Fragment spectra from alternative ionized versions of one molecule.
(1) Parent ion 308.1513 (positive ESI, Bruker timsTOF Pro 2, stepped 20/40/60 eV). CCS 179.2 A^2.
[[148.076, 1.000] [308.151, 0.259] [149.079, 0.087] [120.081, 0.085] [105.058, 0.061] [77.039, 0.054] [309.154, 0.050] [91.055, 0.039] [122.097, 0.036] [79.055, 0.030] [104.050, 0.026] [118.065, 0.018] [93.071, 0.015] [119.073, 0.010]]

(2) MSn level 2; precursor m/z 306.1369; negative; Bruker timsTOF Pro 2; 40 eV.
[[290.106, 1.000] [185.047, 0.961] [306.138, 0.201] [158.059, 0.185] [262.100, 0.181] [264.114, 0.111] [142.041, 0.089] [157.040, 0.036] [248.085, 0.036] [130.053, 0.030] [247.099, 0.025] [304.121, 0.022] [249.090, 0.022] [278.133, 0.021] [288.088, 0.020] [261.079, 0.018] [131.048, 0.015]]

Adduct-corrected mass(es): 307.1440 from 308.1513 as [M+H]+; 307.1442 from 306.1369 as [M-H]-.
1. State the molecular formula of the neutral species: C17H17N5O
2. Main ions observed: from the [M+H]+ precursor, 148.076 C9H10NO+; 120.081 C8H10N+; 105.058 C7H7N+; 91.055 C7H7+; 77.039 C6H5+
3. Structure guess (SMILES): CN(C)c1ccc(C(=O)Nc2cccc(-c3nnc[nH]3)c2)cc1
